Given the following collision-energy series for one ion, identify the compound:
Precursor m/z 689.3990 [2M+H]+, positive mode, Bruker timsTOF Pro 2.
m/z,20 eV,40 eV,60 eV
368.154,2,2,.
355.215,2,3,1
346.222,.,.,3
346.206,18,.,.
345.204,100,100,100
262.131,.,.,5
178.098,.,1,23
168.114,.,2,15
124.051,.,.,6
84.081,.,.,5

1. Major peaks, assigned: 345.204 C17H25N6O2+; 178.098 C9H12N3O+; 168.114 C8H14N3O+
2. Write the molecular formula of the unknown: C17H24N6O2
3. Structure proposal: c1cc(C(=O)N2CCCC(n3ncc(N(C)C(C)C)cc3=O)C2)n[nH]1
4. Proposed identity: 5-[methyl(propan-2-yl)amino]-2-[1-(1H-pyrazole-3-carbonyl)piperidin-3-yl]-2,3-dihydropyridazin-3-one
